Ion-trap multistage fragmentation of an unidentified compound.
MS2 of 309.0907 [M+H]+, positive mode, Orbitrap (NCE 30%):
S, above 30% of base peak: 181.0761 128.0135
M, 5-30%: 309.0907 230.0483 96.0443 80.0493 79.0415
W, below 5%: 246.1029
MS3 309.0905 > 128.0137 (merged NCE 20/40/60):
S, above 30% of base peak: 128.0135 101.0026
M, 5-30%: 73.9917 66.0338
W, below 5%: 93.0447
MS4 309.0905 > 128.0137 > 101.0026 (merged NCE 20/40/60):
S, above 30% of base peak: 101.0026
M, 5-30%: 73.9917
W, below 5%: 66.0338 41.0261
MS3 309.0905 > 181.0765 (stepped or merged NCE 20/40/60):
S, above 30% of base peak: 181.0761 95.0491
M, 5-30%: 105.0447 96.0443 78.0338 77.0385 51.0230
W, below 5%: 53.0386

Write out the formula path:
C17H14ClN4+ -(C12H9N2)-> C5H5ClN2+ -(CHN)-> C4H4ClN+
C17H14ClN4+ -(C5H5ClN2)-> C12H9N2+
{"formula": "C17H13ClN4", "smiles": "c1cccc(C(=NNc2ccc(Cl)cn2)c2ccccn2)c1", "name": "JIB 04"}
